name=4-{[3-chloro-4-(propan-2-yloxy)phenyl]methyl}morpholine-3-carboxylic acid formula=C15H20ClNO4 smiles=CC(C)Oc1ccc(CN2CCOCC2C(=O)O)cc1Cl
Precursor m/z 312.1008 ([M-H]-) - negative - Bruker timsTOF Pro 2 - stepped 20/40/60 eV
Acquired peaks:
- 312.1003;100%
- 180.0216;59%
- 153.0112;25%
- 190.0869;16%
- 225.0562;12%
- 151.9910;4%
Ion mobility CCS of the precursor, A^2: 192.3
